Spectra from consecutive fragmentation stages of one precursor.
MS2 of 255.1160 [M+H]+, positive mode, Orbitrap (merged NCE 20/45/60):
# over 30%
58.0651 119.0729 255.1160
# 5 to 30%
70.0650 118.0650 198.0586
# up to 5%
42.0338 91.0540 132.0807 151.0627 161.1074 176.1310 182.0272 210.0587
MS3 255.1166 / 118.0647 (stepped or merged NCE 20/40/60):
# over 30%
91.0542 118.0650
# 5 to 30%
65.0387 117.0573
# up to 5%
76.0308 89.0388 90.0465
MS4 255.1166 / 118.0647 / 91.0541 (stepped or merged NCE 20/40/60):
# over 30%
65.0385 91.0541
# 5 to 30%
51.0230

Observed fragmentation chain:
C12H19N2O2S+, minus C4H11NO2S gives C8H8N+, minus CHN gives C7H7+
{"formula": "C12H18N2O2S", "smiles": "CN1CCN(c2ccc(S(C)(=O)=O)cc2)CC1"}
